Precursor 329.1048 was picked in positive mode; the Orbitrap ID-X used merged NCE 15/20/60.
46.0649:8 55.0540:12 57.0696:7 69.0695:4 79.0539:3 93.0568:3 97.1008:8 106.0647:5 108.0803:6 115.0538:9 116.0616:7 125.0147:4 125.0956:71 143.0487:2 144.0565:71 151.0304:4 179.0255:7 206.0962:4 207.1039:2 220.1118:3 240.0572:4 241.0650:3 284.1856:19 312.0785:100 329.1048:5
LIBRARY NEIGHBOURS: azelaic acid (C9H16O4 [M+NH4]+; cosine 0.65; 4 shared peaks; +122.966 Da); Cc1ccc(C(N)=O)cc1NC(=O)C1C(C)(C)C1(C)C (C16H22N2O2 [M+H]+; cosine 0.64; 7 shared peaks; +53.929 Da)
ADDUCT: [M+H]+
FORMULA: C18H17ClN2O2
SMILES: Cc1ccc(NC(=O)C2CC2c2ccc(Cl)cc2)cc1C(N)=O
